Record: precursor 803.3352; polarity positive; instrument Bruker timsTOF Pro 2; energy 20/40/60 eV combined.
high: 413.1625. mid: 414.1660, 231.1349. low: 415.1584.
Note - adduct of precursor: [2M+Na]+. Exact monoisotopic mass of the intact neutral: 390.1726. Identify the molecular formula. C19H26N4O3S. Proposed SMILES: CC(CC)NC(=O)Cn1nc(C)c(S(=O)(=O)N2CCc3ccccc32)c1C.
